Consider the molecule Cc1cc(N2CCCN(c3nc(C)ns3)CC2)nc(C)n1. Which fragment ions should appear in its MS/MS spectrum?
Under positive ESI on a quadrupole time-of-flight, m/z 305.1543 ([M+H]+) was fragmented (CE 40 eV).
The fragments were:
{[113.0172, 38%][C4H5N2S+] [115.0329, 20%] [128.0282, 18%][C4H6N3S+] [136.0873, 94%][C7H10N3+] [141.0485, 46%][C6H9N2S+] [150.1030, 27%][C8H12N3+] [156.0594, 40%][C6H10N3S+] [162.1030, 64%][C9H12N3+] [164.1187, 100%][C9H14N3+] [182.0751, 42%][C8H12N3S+] [232.1563, 68%] [305.1546, 27%][C14H21N6S+]}
